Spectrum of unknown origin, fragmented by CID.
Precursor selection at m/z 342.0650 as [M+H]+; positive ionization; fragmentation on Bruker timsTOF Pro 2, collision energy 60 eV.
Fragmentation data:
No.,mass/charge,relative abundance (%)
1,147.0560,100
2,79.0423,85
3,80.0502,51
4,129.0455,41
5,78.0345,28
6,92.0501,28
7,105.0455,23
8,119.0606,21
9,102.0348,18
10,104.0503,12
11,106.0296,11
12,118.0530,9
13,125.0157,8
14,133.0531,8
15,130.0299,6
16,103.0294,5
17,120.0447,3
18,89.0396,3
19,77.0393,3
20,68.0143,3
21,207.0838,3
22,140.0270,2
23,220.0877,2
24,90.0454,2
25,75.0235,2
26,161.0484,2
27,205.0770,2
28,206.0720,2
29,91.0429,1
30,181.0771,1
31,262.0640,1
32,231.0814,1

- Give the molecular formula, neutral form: C17H12ClN3O3
- Top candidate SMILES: c1ncccc1-c1cc(C(=O)Nc2cc(Cl)cc3c2OCC3)no1
